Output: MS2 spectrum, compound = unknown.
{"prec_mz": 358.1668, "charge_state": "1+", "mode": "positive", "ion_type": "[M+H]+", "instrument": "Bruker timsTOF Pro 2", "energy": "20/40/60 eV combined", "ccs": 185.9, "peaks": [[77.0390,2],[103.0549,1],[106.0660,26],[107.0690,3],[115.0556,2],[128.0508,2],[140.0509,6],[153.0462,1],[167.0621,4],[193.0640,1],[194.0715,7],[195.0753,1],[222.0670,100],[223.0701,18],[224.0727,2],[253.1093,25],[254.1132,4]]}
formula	C21H19N5O
smiles	CN(CCc1ccncc1)C(=O)c1cnn2c(-c3ccccc3)ccnc12
